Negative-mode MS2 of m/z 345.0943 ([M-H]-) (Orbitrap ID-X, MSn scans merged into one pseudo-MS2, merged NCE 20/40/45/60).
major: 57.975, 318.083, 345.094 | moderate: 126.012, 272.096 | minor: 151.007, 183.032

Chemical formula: C17H19ClN4S. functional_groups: aniline nitrogen, nitrile, benzene ring, aryl chloride. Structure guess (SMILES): CC1CCC2(CC1)C(Nc1cccc(Cl)c1)=NC(=S)N2CC#N.
